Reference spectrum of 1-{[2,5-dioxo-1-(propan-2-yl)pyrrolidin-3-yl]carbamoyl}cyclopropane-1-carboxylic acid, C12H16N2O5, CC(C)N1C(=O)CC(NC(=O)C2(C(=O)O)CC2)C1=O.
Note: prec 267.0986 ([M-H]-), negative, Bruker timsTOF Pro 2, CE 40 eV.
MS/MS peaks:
30-100%: 84.0457 / 110.0609 / 138.0558
5-30%: 83.0500 / 122.0245 / 123.0320 / 126.0914 / 128.0349
